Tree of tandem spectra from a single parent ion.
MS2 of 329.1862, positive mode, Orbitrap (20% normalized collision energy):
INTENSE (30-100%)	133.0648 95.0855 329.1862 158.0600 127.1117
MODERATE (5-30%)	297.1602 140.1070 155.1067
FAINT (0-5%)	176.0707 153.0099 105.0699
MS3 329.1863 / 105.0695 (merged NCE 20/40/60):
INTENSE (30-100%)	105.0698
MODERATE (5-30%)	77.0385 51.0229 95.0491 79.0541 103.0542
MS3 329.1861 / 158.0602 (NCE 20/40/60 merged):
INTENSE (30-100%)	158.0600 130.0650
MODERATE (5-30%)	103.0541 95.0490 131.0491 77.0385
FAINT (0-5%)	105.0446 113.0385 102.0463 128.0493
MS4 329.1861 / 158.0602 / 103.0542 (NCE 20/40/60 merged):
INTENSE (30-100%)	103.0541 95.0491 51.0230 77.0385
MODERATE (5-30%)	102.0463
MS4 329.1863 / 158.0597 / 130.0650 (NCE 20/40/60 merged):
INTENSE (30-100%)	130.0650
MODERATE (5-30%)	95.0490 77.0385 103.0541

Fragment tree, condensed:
C19H25N2O3+, minus C11H16N2O3 gives C8H9+
C19H25N2O3+, minus C9H17NO2 gives C10H8NO+, minus C2HNO gives C8H7+
C19H25N2O3+, minus C9H17NO2 gives C10H8NO+, minus CO gives C9H8N+
Q: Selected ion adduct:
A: [M+H]+
Q: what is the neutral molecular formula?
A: C19H24N2O3
Q: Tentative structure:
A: COCCC1(c2nc(C3CCOc4ccccc43)no2)CCCC1
